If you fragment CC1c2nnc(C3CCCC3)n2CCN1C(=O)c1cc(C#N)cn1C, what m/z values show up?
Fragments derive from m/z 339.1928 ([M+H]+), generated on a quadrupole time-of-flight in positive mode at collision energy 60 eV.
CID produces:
peak_mz, abundance, label
69.0709, 31, C5H9+
78.0346, 268, C5H4N+
96.0561, 262, C4H6N3+
96.0813, 48, 
105.0452, 401, C6H5N2+
108.0561, 29, C5H6N3+
109.0637, 91, 
119.0610, 22, C7H7N2+
122.0718, 145, C6H8N3+
133.0401, 1000, C7H5N2O+
135.0798, 90, 
138.1035, 45, C7H12N3+
162.1034, 23, C9H12N3+
164.1189, 901, C9H14N3+
191.1298, 496, C10H15N4+
